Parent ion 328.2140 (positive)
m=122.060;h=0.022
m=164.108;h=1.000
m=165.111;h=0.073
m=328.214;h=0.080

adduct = [M+H]+
candidate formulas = C15H26FN5O2 (-1.0 ppm), C18H25N5O (+2.5 ppm), C14H30FNO6 (+3.1 ppm); 17 CHNOPSFCl formulas within 10 ppm
formula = C18H25N5O
smiles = Cc1cc(C(=O)N2CCCC2c2ccc(N)nn2)c(C)n1C(C)C
instrument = Bruker timsTOF Pro 2
collision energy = 20 eV
ccs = 185.1
